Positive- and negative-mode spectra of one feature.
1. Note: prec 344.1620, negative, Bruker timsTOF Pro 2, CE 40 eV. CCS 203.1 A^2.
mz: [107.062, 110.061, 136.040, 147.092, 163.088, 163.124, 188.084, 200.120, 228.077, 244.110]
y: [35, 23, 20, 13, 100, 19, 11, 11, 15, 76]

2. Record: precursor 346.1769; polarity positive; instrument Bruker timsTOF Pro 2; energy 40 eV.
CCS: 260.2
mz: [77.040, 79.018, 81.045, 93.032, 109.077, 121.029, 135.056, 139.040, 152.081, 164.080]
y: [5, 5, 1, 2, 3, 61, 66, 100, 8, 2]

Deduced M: 345.1693 from 344.1620 as [M-H]-, 345.1696 from 346.1769 as [M+H]+.
Question: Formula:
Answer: C18H23N3O4
Question: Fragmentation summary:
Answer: from the [M+H]+ precursor, 152.081 C7H10N3O+; 139.040 C7H7O3+; 135.056 C7H7N2O+; 121.029 C7H5O2+; 79.018 C5H3O+
Question: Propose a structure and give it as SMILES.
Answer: Cc1oc(CNC(=O)c2cc(C3CC3)n(C(C)(C)C)n2)cc1C(=O)O
